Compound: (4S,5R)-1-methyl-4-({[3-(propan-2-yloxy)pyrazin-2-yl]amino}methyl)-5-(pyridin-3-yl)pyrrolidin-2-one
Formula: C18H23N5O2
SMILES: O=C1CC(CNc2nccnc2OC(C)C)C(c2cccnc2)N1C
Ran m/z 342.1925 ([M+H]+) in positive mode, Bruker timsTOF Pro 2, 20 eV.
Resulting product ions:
>30%	300.1461
5-30%	177.1034 / 282.1354 / 283.1245 / 342.1930
<5%	269.1040 / 271.1202
CCS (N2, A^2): 186.1
